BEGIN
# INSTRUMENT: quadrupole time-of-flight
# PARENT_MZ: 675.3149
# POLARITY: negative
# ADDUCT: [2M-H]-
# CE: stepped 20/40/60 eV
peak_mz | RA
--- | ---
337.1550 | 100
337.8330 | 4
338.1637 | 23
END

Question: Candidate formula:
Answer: C16H18N8O
Question: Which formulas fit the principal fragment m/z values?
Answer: 337.1550 C16H17N8O-
Question: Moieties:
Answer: amide; benzene ring; piperidine
Question: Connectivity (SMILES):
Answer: C1C(c2nnn[nH]2)CCCN1C(=O)c1cn(-c2cccc(C)c2)nn1
